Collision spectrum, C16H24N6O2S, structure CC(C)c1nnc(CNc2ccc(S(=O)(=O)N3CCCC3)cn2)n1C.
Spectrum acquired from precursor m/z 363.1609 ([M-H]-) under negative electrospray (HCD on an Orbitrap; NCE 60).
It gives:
55.030	100
137.083	30	C6H9N4-
230.104	23
214.109	20	C11H12N5-
40.006	8
245.127	7
229.133	5
63.962	4	O2S-
